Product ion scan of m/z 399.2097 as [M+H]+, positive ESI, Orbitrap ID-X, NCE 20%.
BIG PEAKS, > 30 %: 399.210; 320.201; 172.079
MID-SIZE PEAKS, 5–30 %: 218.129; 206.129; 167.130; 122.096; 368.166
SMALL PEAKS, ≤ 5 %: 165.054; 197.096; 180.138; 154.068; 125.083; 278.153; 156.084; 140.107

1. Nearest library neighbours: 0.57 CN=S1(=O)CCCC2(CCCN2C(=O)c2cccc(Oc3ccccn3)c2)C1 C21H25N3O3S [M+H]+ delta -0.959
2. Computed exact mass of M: 398.2028
3. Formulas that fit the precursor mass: C15H26N8O5 (-0.5 ppm), C23H30N2O2S (-0.9 ppm), C18H31ClN6S (+1.2 ppm); 36 CHNOPSFCl formulas within 5 ppm
4. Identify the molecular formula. C23H30N2O2S
5. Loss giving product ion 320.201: CH5NOS
6. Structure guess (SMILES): CN=S1(=O)CCCC2(CCCN2C(=O)CCCc2ccc3ccccc3c2)C1
